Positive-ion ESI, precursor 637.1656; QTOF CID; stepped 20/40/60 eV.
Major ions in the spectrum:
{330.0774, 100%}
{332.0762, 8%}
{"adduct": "[2M+Na]+", "formula": "C15H17NO4S"}
